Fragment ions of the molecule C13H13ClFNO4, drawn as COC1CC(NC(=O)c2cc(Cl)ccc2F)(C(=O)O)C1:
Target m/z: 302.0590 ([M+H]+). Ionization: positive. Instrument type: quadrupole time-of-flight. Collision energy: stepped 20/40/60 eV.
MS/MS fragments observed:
**LARGE (30-100%)** 156.986 [C7H3ClFO+] 256.054 [C12H12ClFNO2+] 128.991 [C6H3ClF+]
**MEDIUM (5-30%)** 101.060 [C5H9O2+] 108.985
**SMALL (0-5%)** 284.050 [C13H12ClFNO3+]
Ion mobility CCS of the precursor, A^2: 162.0
